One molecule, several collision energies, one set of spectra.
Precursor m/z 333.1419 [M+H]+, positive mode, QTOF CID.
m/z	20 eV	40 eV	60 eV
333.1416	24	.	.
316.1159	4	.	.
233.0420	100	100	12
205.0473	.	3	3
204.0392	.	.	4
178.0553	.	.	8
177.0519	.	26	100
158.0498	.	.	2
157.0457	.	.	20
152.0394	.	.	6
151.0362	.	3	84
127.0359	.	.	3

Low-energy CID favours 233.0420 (C13H7F2O2+), whereas high-energy CID favours 177.0519 (C11H7F2+).
{"fragments": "233.0420 C13H7F2O2+; 177.0519 C11H7F2+", "formula": "C18H18F2N2O2", "smiles": "NC1CCN(C(=O)c2ccc(Oc3ccc(F)cc3F)cc2)CC1"}
